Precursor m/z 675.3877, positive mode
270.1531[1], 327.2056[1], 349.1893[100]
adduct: [2M+Na]+
formula: C20H26N2O2
fragments: 349.1893 C20H26N2NaO2+
smiles: CC(O)CN1CCN(C(=O)Cc2cccc3ccccc23)CC1C
instrument: Bruker timsTOF Pro 2
collision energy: 20/40/60 eV combined
ccs: 263.1
